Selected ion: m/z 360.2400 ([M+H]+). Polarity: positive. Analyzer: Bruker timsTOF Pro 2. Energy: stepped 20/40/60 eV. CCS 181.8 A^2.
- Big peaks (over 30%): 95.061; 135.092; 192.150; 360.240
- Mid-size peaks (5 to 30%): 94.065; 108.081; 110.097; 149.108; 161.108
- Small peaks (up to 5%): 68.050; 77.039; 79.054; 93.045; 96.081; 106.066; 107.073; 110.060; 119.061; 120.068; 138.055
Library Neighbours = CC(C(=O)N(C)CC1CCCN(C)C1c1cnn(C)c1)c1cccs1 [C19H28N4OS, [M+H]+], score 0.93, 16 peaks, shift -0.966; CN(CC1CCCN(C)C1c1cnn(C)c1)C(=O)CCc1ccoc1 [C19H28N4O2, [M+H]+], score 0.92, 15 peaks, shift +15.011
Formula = C19H29N5O2
Smiles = n1oc(C)c(CC(=O)N(C)CC2CCCN(C)C2c2cnn(C)c2)c1C
